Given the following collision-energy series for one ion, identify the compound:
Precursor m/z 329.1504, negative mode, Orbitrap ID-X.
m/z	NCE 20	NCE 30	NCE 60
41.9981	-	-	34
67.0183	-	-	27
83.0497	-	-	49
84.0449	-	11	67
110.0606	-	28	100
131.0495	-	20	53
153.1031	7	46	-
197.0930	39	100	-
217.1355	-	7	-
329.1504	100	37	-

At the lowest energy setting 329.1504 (C18H21N2O4-) is the base peak; at the highest, 110.0606 (C6H8NO-) is.
Q: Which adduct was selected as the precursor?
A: [M-H]-
Q: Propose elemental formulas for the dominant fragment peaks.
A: 197.0930 C9H13N2O3-; 153.1031 C8H13N2O-; 110.0606 C6H8NO-; 84.0449 C4H6NO-; 83.0497 C5H7O-; 67.0183 C4H3O-; 41.9981 CNO-
Q: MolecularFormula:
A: C18H22N2O4
Q: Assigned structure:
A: Cc1ccc(CC(=O)N2CCN(C(=O)C3CC3C(=O)O)CC2)cc1
